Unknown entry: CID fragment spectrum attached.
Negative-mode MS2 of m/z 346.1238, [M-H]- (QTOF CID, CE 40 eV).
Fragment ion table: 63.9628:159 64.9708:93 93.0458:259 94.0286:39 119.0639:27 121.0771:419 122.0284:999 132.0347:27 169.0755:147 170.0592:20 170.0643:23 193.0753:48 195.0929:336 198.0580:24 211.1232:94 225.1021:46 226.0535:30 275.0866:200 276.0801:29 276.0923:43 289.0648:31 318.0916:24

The [M-H]- assignment implies a neutral mass of 346.1238 + 1.0073 = 347.1311 Da.
Against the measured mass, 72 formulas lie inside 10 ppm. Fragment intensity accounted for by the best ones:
C17H21N3O3S +2.1 ppm, 100%
C13H25F3NO2PS +4.3 ppm, 99%
C11H22N7O2PS +5.0 ppm, 100%
Equal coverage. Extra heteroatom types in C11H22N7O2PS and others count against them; C17H21N3O3S stands (+2.1 ppm, RDBE 9).
Reading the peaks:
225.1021 C14H13N2O-, loss of C3H7NO2S
195.0929 C13H11N2-, loss of C4H9NO3S
193.0753 C13H9N2-, loss of C4H11NO3S
169.0755 C11H9N2-, loss of C6H11NO3S
122.0284 C3H8NO2S-, loss of C14H12N2O
121.0771 C7H9N2-, loss of C10H11NO3S
93.0458 C5H5N2-, loss of C12H15NO3S
64.9708 HO2S-, loss of C17H19N3O
63.9628 O2S-, loss of C17H20N3O
Product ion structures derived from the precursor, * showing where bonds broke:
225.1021 *c1cccc(C(=O)N(CC)c2ccncc2)c1
122.0284 *S(=O)(=O)NC(C)C
121.0771 *N(CC)c1ccncc1
93.0458 *N(*)c1ccncc1
The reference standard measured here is N-ethyl-3-[(propan-2-yl)sulfamoyl]-N-(pyridin-4-yl)benzamide, C17H21N3O3S, CCN(C(=O)c1cccc(S(=O)(=O)NC(C)C)c1)c1ccncc1.
